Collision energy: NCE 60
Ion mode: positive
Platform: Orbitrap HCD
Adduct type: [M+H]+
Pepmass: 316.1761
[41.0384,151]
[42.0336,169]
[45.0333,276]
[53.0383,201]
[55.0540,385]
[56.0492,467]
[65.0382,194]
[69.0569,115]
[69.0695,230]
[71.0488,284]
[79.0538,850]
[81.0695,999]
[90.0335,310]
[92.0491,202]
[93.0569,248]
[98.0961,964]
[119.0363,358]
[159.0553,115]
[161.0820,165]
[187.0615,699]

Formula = C16H21N5O2
Smiles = c1ccc(-n2ccnn2)cc1NC(=O)NCC1(CCOC)CC1
